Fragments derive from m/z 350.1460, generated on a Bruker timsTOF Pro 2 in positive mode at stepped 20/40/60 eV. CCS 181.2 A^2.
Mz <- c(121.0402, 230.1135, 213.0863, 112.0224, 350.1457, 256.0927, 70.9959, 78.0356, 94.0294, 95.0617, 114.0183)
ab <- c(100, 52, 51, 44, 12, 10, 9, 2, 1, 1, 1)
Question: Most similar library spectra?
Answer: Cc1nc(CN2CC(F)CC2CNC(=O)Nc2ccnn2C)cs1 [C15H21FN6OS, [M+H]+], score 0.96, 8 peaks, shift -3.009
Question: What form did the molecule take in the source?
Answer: [M+H]+
Question: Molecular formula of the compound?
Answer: C16H20FN5OS
Question: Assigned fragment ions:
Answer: 256.0927 C11H15FN3OS+; 230.1135 C10H17FN3S+; 213.0863 C10H14FN2S+; 121.0402 C6H5N2O+
Question: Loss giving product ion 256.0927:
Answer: C5H6N2
Question: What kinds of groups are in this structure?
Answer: tertiary amine; urea; pyridine; pyrrolidine; thiazole
Question: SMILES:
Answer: FC1CC(CNC(=O)Nc2cccnc2)N(Cc2csc(C)n2)C1
Question: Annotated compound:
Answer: 3-{[(2S,4S)-4-fluoro-1-[(2-methyl-1,3-thiazol-4-yl)methyl]pyrrolidin-2-yl]methyl}-1-(pyridin-3-yl)urea
